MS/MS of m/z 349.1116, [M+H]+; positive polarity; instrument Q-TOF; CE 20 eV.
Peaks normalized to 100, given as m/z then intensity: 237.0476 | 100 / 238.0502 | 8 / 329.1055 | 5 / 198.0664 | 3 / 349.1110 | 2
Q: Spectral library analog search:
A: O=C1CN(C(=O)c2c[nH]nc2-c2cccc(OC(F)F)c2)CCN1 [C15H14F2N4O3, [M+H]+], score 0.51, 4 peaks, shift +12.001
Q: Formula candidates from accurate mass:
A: C14H19F2N2O4P (-2.1 ppm), C16H14F2N4O3 (+2.7 ppm), C16H23ClFO3P (-4.1 ppm), C11H20F3N2O5P (-5.4 ppm), C11H17FN6O4S (+7.8 ppm); 95 CHNOPSFCl formulas within 10 ppm
Q: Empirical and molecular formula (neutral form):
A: C16H14F2N4O3
Q: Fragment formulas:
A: 329.1055 C16H14FN4O3+; 237.0476 C11H7F2N2O2+; 198.0664 C11H8N3O+
Q: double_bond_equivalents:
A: 11
Q: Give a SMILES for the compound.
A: Cc1cc(CNC(=O)c2c[nH]nc2-c2cccc(OC(F)F)c2)no1
Q: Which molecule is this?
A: 3-[3-(difluoromethoxy)phenyl]-N-[(5-methyl-1,2-oxazol-3-yl)methyl]-1H-pyrazole-4-carboxamide
